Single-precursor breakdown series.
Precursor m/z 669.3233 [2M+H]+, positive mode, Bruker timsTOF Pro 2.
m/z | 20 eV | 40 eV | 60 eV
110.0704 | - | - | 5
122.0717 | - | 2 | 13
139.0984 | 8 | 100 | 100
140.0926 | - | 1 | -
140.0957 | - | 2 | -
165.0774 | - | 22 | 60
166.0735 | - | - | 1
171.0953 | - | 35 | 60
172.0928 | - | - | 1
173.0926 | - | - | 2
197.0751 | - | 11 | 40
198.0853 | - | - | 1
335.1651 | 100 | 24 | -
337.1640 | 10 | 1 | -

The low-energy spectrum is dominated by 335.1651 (C15H23N6OS+), the high-energy spectrum by 139.0984 (C6H11N4+).
{"fragments": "335.1651 C15H23N6OS+, 171.0953 C8H15N2S+, 165.0774 C7H9N4O+, 139.0984 C6H11N4+, 122.0717 C6H8N3+", "formula": "C15H22N6OS", "smiles": "CCCc1nc(NC(=O)NCc2nnc3n2CCC3)sc1CC"}
